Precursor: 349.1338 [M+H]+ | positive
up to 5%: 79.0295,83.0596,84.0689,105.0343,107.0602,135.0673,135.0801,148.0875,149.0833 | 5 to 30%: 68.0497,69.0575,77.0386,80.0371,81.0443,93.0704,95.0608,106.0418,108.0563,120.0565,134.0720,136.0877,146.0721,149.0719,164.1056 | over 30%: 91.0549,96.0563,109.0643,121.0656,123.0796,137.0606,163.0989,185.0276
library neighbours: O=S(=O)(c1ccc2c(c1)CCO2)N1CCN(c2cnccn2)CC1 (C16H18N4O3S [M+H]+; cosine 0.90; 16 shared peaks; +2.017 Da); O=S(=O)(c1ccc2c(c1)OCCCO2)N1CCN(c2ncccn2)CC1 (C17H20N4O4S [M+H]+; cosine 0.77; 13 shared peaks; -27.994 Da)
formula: C16H20N4O3S
fragments: 185.0276 C8H9O3S+, 163.0989 C8H11N4+, 123.0796 C8H11O+, 121.0656 C8H9O+, 109.0643 C7H9O+, 96.0563 C4H6N3+, 91.0549 C7H7+, 68.0497 C4H6N+
smiles: COc1ccc(S(=O)(=O)N2CCN(c3cnccn3)CC2)cc1C
instrument: Bruker timsTOF Pro 2
collision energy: 40 eV
ccs: 183.6
